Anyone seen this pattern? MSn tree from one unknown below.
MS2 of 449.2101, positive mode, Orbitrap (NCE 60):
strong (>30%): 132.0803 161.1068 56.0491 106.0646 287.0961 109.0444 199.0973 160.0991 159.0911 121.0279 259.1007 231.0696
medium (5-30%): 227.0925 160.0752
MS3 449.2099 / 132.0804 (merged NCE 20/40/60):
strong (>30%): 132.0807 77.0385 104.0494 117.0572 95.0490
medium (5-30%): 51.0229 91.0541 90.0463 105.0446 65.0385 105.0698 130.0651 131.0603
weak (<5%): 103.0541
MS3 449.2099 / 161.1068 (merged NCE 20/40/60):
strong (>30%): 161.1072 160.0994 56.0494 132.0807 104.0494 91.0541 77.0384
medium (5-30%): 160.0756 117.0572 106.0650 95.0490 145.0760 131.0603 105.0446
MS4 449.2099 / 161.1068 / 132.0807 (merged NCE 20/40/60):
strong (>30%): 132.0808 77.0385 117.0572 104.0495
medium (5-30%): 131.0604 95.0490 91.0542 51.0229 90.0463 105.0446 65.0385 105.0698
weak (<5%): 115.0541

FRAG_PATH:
C24H29N6OS+, minus C15H19N5OS gives C9H10N+
C24H29N6OS+, minus C14H16N4OS gives C10H13N2+, minus CH3N gives C9H10N+
Adduct: [M+H]+
Formula: C24H28N6OS
Name: 1-(4-PHENYLPIPERAZIN-1-YL)-2-{2-[2-(THIOMORPHOLIN-4-YL)PYRIDIN-4-YL]-1H-IMIDAZOL-1-YL}ETHAN-1-ONE
Smiles: O=C(Cn1ccnc1-c1ccnc(N2CCSCC2)c1)N1CCN(c2ccccc2)CC1
